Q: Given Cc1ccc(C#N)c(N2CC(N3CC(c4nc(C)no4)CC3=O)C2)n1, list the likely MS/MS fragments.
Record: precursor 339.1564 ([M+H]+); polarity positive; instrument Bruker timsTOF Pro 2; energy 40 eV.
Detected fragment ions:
STRONG (> 30 %): 172.088; 146.072 | MEDIUM (5–30 %): 339.156; 255.124; 237.114; 122.061; 119.061; 117.046 | WEAK (≤ 5 %): 283.119; 199.097; 157.064; 151.051; 145.076; 123.058; 94.065; 92.050
CCS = 171.2
